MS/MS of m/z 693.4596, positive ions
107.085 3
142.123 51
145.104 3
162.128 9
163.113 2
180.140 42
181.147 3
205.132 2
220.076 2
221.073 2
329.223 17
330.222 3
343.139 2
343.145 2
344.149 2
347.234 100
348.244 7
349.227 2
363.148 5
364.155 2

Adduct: [2M+H]+
Formula: C20H30N2O3
Fragments: 347.234 C20H31N2O3+, 329.223 C20H29N2O2+, 180.140 C11H18NO+, 162.128 C11H16N+, 142.123 C8H16NO+
Smiles: CC(O)CC(CNC(=O)NC1CCCC2OCCC12)c1ccccc1
Instrument: Bruker timsTOF Pro 2
Collision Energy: 40 eV
Ccs: 269.9
